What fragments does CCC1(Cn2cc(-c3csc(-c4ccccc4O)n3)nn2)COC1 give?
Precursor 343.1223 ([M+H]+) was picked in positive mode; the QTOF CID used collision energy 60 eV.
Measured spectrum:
-----
> 120.0451/100%
> 137.0062/66%
> 112.0224/41%
> 70.9958/32%
> 68.0503/32%
> 136.0221/30%
> 130.0659/26%
> 149.0293/24%
-----
